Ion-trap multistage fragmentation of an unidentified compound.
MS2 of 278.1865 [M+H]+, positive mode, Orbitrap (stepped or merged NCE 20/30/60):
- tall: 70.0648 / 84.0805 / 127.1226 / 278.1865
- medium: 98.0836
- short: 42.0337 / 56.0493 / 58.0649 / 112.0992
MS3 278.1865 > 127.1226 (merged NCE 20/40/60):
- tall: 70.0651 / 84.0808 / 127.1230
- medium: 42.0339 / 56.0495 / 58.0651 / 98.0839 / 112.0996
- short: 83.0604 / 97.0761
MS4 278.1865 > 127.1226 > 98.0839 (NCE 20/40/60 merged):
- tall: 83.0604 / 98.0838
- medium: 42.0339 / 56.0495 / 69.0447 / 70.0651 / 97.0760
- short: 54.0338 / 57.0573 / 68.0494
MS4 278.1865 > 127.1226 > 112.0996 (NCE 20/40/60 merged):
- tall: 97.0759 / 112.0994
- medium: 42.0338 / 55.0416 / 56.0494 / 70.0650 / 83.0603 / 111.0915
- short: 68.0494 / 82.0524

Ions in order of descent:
C15H24N3O2+ -(C8H9NO2)-> C7H15N2+ -(C2H5)-> C5H10N2+
C15H24N3O2+ -(C8H9NO2)-> C7H15N2+ -(CH3)-> C6H12N2+
Molecular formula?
C15H23N3O2
Top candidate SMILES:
CC(C(=O)NCc1cccc(O)c1)N1CCN(C)CC1
